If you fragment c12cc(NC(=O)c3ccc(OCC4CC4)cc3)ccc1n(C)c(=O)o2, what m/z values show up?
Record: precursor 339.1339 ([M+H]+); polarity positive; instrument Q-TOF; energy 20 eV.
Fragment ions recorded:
339.1347 <100> "C19H19N2O4+"
285.0879 <77> "C15H13N2O4+"
175.0763 <41> "C11H11O2+"
121.0289 <20> "C7H5O2+"
CCS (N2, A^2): 190.6
